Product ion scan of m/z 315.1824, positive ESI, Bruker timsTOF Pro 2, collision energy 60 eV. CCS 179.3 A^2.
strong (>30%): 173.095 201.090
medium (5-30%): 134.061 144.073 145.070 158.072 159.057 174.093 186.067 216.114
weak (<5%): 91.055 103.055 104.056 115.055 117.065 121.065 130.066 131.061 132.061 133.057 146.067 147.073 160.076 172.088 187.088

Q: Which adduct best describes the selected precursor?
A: [M+H]+
Q: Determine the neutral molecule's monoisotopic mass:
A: 314.1743
Q: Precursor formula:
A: C17H23N4O2+
Q: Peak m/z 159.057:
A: C9H7N2O+
Q: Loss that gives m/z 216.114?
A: C5H9NO
Q: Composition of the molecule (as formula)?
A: C17H22N4O2
Q: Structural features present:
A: amide; methoxy; aniline nitrogen; benzene ring; pyrazole
Q: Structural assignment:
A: O(C)c1ccc(-c2cc(N(C)CC(=O)N(C)C3CC3)n[nH]2)cc1
Q: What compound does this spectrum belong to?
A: N-cyclopropyl-2-{[5-(4-methoxyphenyl)-1H-pyrazol-3-yl](methyl)amino}-N-methylacetamide
